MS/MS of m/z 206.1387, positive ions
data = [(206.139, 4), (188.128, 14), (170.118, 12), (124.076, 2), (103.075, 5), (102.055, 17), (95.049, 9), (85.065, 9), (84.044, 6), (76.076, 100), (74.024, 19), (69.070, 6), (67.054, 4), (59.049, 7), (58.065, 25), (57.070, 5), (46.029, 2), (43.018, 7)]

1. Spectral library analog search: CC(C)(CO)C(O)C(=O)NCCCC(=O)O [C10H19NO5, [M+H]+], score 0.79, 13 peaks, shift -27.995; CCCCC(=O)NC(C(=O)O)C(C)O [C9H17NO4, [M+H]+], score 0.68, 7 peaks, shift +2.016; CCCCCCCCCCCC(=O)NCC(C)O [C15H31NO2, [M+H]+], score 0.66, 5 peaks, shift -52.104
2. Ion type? [M+H]+
3. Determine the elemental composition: C9H19NO4
4. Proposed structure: CC(C)(CO)C(O)C(=O)NCCCO
5. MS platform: Orbitrap ID-X
6. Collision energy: 30% (normalized)
